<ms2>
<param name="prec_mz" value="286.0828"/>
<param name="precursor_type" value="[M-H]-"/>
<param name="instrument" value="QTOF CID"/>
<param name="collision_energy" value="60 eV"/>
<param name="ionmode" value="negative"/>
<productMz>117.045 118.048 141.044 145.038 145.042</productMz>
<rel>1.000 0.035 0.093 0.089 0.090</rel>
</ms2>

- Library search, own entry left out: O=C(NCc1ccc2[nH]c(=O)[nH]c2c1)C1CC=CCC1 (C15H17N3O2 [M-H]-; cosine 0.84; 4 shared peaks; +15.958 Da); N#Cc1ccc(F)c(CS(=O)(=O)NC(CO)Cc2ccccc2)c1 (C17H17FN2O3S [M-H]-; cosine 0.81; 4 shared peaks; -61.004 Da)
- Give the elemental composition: C14H13N3O4
- Structural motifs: carboxylic acid, amide, pyridine, pyrrolidine, pyrimidine
- Structure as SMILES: O=C(O)C1CCCN1C(=O)c1cnc2ccccn2c1=O
